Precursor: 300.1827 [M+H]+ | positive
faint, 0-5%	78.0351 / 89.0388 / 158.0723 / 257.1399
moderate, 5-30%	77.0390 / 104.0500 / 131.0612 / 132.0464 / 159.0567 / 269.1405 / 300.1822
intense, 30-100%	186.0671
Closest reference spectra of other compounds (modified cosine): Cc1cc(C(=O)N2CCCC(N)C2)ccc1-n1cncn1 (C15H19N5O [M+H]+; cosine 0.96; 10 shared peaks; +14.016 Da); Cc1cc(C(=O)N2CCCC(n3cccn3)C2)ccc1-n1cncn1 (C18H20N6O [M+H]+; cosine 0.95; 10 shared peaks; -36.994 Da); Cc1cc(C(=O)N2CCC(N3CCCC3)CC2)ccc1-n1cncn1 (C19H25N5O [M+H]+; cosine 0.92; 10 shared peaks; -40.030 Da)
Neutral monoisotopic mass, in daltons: 299.1746
Candidate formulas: C16H21N5O (+2.7 ppm), C14H26N3O2P (-2.8 ppm), C8H25N7O3S (+4.9 ppm), C13H27F2NO2S (+7.9 ppm); 15 CHNOPSFCl formulas within 10 ppm
Which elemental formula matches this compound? C16H21N5O
Neutral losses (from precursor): CH5N (methylamine) to 269.1405
RDB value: 9
Notes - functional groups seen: amide, secondary amine, benzene ring, piperidine
Write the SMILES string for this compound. CNC1CCN(C(=O)c2ccc(-n3cncn3)c(C)c2)CC1
Instrument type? Bruker timsTOF Pro 2
Collision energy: stepped 20/40/60 eV
Collision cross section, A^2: 179.8
